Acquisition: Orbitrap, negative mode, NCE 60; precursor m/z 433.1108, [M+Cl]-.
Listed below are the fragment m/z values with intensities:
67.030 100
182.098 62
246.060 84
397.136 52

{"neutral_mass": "398.1413", "candidate_formulas": "C20H22N4O3S (+0.3 ppm), C18H24F2N4S2 (+0.9 ppm), C9H22ClF3N8O4 (+2.3 ppm); 74 CHNOPSFCl formulas within 5 ppm", "formula": "C20H22N4O3S", "neutral_losses": "ClH (hydrogen chloride) to 397.136", "groups": "amide, aniline nitrogen, sulfonamide, benzene ring, imidazole", "name": "N-[3-(1H-imidazol-1-yl)propyl]-2-{[(4-methylphenyl)sulfonyl]amino}benzamide", "smiles": "Cc1ccc(S(=O)(=O)Nc2ccccc2C(=O)NCCCn2ccnc2)cc1"}
